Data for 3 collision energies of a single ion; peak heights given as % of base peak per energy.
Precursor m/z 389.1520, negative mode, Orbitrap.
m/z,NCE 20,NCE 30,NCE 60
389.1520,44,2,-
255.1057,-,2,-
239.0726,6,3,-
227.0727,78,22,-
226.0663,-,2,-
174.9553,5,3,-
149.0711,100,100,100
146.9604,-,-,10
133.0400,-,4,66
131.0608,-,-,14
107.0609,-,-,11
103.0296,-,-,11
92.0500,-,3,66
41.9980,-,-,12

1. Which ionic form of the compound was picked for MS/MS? [M-H]-
2. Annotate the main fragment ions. 131.0608 C8H7N2-, 107.0609 C6H7N2-, 103.0296 C6H3N2-, 92.0500 C6H6N-, 41.9980 CNO-
3. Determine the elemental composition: C21H19FN6O
4. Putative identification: 3-{[2-(4-FLUOROPHENYL)IMIDAZO[1,2-A]PYRAZIN-3-YL]AMINO}-N-[(PYRIDIN-2-YL)METHYL]PROPANAMIDE
5. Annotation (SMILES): c12cnccn1c(NCCC(=O)NCc1ccccn1)c(-c1ccc(F)cc1)n2
